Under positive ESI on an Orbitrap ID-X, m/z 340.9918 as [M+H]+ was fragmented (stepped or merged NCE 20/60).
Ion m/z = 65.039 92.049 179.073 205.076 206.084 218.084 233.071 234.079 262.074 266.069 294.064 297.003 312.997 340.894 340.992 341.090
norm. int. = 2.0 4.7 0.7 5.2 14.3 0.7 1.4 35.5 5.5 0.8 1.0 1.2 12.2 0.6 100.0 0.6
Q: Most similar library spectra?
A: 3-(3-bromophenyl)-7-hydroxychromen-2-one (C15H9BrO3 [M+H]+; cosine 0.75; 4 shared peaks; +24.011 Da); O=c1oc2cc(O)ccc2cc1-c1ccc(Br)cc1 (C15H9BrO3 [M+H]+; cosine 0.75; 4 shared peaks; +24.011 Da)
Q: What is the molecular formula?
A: C16H9BrN2O2
Q: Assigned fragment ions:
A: 312.997 C15H10BrN2O+; 262.074 C16H10N2O2+; 234.079 C15H10N2O+
Q: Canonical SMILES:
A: O=c1oc2ccc(Br)cc2cc1-c1nc2ccccc2[nH]1
